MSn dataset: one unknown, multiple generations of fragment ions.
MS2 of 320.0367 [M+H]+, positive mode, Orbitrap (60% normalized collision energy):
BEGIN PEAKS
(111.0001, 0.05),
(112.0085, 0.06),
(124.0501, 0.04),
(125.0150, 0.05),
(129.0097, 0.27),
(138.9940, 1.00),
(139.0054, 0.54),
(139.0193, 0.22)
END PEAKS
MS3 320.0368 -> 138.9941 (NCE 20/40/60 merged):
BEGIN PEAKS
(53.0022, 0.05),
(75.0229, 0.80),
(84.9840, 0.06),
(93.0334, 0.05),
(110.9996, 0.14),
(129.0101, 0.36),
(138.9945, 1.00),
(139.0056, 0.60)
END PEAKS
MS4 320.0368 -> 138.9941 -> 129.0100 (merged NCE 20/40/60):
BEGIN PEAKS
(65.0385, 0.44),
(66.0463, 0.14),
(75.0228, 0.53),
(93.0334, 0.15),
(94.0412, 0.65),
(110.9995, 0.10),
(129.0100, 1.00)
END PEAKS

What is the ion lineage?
C13H11ClN5OS+ -(C6H7N5S)-> C7H4ClO+
1. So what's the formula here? C13H10ClN5OS
2. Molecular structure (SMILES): Cn1nnc2c(SCC(=O)c3ccc(Cl)cc3)ncnc21
